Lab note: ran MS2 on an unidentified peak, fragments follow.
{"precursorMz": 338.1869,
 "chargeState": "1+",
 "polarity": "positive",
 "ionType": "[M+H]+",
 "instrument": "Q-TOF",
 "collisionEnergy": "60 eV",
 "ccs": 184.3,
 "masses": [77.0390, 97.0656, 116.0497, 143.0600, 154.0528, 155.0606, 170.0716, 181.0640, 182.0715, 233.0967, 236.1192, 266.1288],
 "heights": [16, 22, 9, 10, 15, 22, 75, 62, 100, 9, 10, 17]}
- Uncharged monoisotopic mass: 337.1790
- Assign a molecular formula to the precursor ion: C20H24N3O2+
- formula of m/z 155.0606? C10H7N2+
- Which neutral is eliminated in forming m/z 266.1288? C4H8O
- Hallmark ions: 77.0390 = phenyl
- Molecular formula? C20H23N3O2
- Resolved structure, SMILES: CCOC1CC(O)C12CCN(c1c(C#N)cnc3ccccc13)CC2
- Assigned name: 4-{1-ethoxy-3-hydroxy-7-azaspiro[3.5]nonan-7-yl}quinoline-3-carbonitrile
